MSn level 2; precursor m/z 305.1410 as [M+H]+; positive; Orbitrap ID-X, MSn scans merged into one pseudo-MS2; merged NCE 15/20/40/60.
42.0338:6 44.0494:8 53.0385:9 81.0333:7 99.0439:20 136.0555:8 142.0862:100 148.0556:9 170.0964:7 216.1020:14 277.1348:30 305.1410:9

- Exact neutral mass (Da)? 304.1336
- Which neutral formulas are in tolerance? C15H17FN4O2 (+0.6 ppm), C10H20F4N4S (-2.5 ppm), C12H21ClF4N2 (+2.6 ppm), C10H17F5N4O (+4.8 ppm), C13H22FN2O3P (-4.9 ppm); 17 CHNOPSFCl formulas within 5 ppm
- Write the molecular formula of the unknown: C15H17FN4O2
- Composition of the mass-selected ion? C15H18FN4O2+
- Interpreted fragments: 142.0862 C7H12NO2+; 99.0439 C5H7O2+; 81.0333 C5H5O+; 53.0385 C4H5+; 44.0494 C2H6N+; 42.0338 C2H4N+
- Ontology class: Triazoles
- Any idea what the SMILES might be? O=C(O)C1CCN(Cc2cnnn2-c2ccccc2F)CC1
